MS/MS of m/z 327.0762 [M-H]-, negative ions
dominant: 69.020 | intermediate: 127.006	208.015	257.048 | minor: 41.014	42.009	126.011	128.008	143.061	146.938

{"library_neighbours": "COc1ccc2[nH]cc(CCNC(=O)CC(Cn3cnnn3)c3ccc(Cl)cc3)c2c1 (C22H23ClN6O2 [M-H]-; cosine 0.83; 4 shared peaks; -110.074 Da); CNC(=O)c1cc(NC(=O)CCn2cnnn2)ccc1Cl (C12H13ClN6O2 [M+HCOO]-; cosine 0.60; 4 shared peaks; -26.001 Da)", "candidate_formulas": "C20H15ClF2 (+1.3 ppm), C15H13ClN6O (-1.4 ppm), C20H12N2O3 (-4.0 ppm); 41 CHNOPSFCl formulas within 5 ppm", "formula": "C15H13ClN6O", "smiles": "O=C(Nc1ccc(Cl)cn1)C(Cc1ccccc1)n1cnnn1", "instrument": "Orbitrap ID-X", "collision_energy": "NCE 30%"}
